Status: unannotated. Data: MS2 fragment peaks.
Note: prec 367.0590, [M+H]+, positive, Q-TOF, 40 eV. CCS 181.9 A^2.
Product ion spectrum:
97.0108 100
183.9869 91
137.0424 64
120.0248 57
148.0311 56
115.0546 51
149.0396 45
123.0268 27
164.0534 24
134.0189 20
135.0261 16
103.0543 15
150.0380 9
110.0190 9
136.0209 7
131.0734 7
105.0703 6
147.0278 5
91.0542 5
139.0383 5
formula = C16H15FN2O3S2
smiles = N#Cc1cc(F)ccc1S(=O)(=O)N1CC(CO)C(c2ccsc2)C1
